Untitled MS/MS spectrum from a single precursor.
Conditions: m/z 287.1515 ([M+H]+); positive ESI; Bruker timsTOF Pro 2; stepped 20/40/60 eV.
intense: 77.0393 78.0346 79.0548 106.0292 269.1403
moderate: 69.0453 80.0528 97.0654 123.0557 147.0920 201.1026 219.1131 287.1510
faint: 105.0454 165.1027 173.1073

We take [M+H]+, so the intact neutral weighs 287.1515 - 1.0073 = 286.1442 Da.
Q: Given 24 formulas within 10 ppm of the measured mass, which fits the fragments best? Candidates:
C13H23N2O3P -1.4 ppm, 57%
C7H20ClFN8O +3.4 ppm, 38%
C15H18N4O2 +4.4 ppm, 61%
C8H15FN10O +9.8 ppm, 34%
C15H18N4O2 accounts for the largest share of fragment intensity and is selected (+4.4 ppm, RDBE 9).
Fragment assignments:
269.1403 C15H17N4O+, loss of water (H2O)
106.0292 C6H4NO+, loss of C9H15N3O
79.0548 C6H7+, loss of C9H12N4O2
78.0346 C5H4N+, loss of C10H15N3O2
77.0393 C6H5+, loss of C9H14N4O2
Which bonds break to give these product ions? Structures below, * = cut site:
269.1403 *C1CC(Cn2cccn2)CC1NC(=O)c1ccncc1
106.0292 *C(=O)c1ccncc1
78.0346 *c1ccncc1
Compound: rac-N-[(1R,2R)-2-hydroxy-4-[(1H-pyrazol-1-yl)methyl]cyclopentyl]pyridine-4-carboxamide. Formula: C15H18N4O2. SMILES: O=C(NC1CC(Cn2cccn2)CC1O)c1ccncc1.
